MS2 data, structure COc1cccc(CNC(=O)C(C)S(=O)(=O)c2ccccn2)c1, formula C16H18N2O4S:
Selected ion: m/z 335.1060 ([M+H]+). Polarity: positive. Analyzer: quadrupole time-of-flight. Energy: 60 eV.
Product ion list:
strong (>30%): 78.0347 91.0548 121.0654
medium (5-30%): 77.0390 78.0470 106.0420
weak (<5%): 106.0654 126.0016
